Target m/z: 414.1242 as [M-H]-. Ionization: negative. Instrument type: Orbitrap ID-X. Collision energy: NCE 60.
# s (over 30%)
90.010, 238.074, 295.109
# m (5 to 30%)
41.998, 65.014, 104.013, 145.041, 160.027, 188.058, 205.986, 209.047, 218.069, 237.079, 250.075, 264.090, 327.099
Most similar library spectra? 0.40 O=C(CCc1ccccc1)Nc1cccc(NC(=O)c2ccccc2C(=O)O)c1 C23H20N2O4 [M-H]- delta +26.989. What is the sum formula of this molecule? C19H21N5O4S. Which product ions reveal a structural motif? 41.998 = cyanate. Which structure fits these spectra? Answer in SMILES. N#Cc1c(N2CCOCC2)n[nH]c1NC(=O)c1ccc(S(=O)(=O)CC2CC2)cc1.
